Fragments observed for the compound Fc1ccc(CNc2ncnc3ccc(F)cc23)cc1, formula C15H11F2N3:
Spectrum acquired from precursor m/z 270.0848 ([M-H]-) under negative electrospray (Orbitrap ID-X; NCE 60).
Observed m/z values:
(120.0252, 13)
(127.0299, 7) C8H3N2-
(149.0519, 5) C8H6FN2-
(160.0315, 100) C8H3FN3-
